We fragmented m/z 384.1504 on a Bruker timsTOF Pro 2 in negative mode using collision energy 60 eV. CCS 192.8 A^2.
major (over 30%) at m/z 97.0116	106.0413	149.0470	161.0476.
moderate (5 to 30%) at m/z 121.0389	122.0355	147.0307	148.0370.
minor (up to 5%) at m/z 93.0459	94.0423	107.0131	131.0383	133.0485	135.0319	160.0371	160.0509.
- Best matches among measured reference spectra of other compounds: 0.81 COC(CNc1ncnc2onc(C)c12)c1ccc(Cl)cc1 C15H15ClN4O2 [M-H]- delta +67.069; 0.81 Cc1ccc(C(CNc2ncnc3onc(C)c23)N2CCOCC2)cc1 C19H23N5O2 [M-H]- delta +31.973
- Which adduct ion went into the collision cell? [M-H]-
- Write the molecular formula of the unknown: C19H23N5O2S
- Inferred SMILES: Cc1cscc1C(=O)NC(C)C1CCN(c2ncnc3onc(C)c23)CC1
